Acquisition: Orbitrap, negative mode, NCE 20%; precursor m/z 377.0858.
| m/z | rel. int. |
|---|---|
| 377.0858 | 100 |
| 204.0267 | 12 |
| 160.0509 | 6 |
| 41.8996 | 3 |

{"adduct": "[M-H]-", "formula": "C17H13F3N4O3", "fragments": "160.0509 C8H6N3O-", "smiles": "O=C(c1cccc(OC(F)(F)F)c1)N1CCc2nc3cc[nH]n3c(=O)c2C1"}
